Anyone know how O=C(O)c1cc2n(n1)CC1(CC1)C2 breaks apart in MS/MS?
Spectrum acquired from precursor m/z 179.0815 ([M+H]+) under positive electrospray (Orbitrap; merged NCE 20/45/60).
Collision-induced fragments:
179.0817	100 [C9H11N2O2+]
161.0710	32 [C9H9N2O+]
105.0698	4
105.0445	5 [C6H5N2+]
103.0540	17
95.0489	22
79.0540	33
79.0176	11
77.0383	11
67.0540	4 [C5H7+]
53.0020	6
51.0227	6 [C4H3+]
